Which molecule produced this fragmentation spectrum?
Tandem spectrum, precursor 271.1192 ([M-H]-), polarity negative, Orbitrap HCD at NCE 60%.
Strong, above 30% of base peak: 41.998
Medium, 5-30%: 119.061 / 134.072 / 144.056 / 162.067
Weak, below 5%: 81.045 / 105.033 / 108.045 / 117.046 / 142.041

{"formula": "C14H16N4O2", "smiles": "O=C(NOCc1cccnc1)C1CCCc2cn[nH]c21"}
